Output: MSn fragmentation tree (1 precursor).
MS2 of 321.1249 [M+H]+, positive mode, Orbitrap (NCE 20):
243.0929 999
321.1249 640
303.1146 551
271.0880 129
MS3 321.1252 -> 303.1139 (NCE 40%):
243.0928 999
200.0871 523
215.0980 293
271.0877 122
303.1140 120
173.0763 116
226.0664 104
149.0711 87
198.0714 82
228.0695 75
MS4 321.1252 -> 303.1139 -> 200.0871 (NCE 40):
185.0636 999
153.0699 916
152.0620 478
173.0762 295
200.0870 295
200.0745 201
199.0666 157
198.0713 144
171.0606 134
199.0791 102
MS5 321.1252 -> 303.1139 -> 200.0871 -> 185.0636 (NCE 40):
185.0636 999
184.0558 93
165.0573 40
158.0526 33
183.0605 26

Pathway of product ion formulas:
C16H18FN2O4+ -(H2O)-> C16H16FN2O3+
Question: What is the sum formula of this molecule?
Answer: C16H17FN2O4
Question: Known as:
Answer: methyl 4-(3-fluorophenyl)-3,6-dihydroxy-6-methyl-4,5,6,7-tetrahydro-1H-indazole-5-carboxylate
Question: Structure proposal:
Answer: COC(=O)C1C(c2cccc(F)c2)c2c([nH][nH]c2=O)CC1(C)O
